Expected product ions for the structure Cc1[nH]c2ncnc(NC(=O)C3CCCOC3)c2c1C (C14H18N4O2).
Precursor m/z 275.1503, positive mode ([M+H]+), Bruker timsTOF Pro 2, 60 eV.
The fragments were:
# LARGE (>30%)
119.061, 146.072 [C8H8N3+]
# MEDIUM (5-30%)
92.050 [C6H6N+], 163.098 [C8H11N4+]
# SMALL (<5%)
78.035 [C5H4N+], 103.030, 118.053, 121.064, 131.049, 136.088, 144.056 [C8H6N3+]
